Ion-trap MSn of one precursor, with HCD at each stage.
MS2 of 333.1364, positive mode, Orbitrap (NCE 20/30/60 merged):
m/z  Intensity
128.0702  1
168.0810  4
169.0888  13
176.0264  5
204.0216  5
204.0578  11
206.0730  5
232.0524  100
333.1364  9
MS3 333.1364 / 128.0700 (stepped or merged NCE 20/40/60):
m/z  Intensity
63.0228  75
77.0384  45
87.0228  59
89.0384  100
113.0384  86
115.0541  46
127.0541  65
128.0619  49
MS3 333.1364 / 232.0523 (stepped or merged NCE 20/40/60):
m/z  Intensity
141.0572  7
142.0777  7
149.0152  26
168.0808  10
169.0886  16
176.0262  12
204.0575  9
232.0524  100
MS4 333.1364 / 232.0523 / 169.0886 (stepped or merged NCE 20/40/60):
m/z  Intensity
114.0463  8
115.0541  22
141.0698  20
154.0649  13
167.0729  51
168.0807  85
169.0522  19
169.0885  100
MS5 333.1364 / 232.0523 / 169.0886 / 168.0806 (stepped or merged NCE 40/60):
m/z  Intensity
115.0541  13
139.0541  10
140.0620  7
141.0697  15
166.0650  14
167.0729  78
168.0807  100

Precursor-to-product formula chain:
C18H22ClN2O2+, minus C12H12ClN gives C6H10NO2+
C18H22ClN2O2+, minus C5H11NO gives C13H11ClNO+, minus CClO gives C12H11N+, minus H gives C12H10N+
Q: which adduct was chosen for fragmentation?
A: [M+H]+
Q: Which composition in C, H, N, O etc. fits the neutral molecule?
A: C18H21ClN2O2
Q: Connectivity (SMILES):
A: CCn1cc(-c2ccc(Cl)cc2)cc1C(=O)NCC1CCCO1
Q: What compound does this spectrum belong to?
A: 4-(4-CHLOROPHENYL)-1-ETHYL-N-[(OXOLAN-2-YL)METHYL]-1H-PYRROLE-2-CARBOXAMIDE
